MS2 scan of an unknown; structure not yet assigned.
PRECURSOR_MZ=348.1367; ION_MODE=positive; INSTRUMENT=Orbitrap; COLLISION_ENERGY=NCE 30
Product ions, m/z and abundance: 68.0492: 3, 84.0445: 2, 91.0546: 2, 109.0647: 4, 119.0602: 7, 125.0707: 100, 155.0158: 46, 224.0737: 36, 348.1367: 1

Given [M+H]+, one obtains M = 348.1367 - 1.0073 = 347.1294 Da.
36 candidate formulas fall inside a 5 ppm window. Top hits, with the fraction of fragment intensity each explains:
C17H21N3O3S -2.7 ppm, 100%
C15H15F2N7O -3.4 ppm, 100%
C17H18FN3O4 +3.7 ppm, 100%
No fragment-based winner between C17H21N3O3S and C15H15F2N7O; C17H21N3O3S is assigned (-2.7 ppm, RDBE 9).
Taking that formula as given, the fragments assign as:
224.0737 C11H14NO2S+, loss of C6H8N2O
155.0158 C7H7O2S+, loss of C10H15N3O
125.0707 C6H9N2O+, loss of C11H13NO2S
119.0602 C7H7N2+, loss of C10H15NO3S
Structural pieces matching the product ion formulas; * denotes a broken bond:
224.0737 *C1CCN(S(=O)(=O)c2ccc(C)cc2)C1
155.0158 *S(=O)(=O)c1ccc(C)cc1
125.0707 *Oc1cc(C)nc(C)n1
Final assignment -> 2,4-dimethyl-6-{[1-(4-methylbenzenesulfonyl)pyrrolidin-3-yl]oxy}pyrimidine, C17H21N3O3S, Cc1ccc(S(=O)(=O)N2CCC(Oc3cc(C)nc(C)n3)C2)cc1
